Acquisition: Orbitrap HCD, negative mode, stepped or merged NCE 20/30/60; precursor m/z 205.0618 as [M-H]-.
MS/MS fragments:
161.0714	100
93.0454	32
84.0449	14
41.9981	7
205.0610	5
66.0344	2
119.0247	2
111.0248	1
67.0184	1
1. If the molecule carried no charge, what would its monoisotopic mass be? 206.0691
2. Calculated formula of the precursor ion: C10H9N2O3-
3. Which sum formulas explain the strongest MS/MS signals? 161.0714 C9H9N2O-; 93.0454 C5H5N2-; 84.0449 C4H6NO-; 41.9981 CNO-
4. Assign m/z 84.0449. C4H6NO-
5. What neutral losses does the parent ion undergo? CO2 (carbon dioxide) to 161.0714
6. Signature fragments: 41.9981 = cyanate
7. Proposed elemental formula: C10H10N2O3
8. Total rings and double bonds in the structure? 7
9. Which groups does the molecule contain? carboxylic acid, amide, pyridine
10. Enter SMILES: O=C(O)c1ccnc(NC(=O)C2CC2)c1
